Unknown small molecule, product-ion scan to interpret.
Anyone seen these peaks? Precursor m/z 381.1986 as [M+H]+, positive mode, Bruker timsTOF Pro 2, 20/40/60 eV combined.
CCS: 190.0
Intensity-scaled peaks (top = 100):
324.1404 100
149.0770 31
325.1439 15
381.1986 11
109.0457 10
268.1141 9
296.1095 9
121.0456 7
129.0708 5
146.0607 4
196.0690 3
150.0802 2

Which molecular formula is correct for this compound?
C23H25FN2O2
Does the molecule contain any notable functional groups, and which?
amide; benzene ring; aryl fluoride
Give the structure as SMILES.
CN(Cc1ccc(C(=O)NC2CC2)cc1)C(=O)C1(c2cccc(F)c2)CCC1
